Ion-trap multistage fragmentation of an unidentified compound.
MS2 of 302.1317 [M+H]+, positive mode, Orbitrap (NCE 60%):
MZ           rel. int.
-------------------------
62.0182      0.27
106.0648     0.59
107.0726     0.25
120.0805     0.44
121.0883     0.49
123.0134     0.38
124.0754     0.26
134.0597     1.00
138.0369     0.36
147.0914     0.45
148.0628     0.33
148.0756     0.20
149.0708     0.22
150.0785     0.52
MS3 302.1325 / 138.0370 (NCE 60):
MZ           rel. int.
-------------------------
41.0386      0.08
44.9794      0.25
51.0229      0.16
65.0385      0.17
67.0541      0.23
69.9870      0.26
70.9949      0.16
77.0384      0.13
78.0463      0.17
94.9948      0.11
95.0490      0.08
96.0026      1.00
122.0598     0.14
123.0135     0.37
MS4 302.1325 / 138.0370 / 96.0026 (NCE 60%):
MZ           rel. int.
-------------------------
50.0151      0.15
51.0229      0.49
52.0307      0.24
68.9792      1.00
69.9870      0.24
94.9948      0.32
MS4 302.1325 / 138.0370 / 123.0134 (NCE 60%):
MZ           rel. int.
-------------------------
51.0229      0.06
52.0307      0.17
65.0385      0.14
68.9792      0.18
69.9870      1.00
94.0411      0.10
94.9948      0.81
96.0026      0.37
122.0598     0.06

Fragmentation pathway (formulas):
C16H20N3OS+, minus C9H12N2O gives C7H8NS+, minus C2H4N gives C5H4S+
C16H20N3OS+, minus C9H12N2O gives C7H8NS+, minus CH3 gives C6H5NS+
Which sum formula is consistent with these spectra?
C16H19N3OS
Structure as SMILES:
c1cc(C=NNC(=O)c2cccc(N(C)C)c2)sc1CC
